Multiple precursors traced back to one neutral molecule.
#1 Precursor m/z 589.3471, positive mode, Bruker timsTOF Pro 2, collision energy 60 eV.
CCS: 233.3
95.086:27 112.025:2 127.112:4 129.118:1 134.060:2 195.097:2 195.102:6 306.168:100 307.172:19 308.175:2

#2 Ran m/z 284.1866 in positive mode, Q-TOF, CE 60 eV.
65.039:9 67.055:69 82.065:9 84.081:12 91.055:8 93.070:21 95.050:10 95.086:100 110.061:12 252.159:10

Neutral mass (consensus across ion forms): 283.1789 from 589.3471 as [2M+Na]+; 283.1793 from 284.1866 as [M+H]+
Question: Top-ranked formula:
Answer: C15H25NO4
Question: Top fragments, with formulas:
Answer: from the [M+H]+ precursor, 110.061 C6H8NO+, 95.086 C7H11+, 93.070 C7H9+, 84.081 C5H10N+, 67.055 C5H7+
Question: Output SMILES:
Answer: C1CC(C(=O)O)CCN1C(=O)C1(CCOC)CCCC1
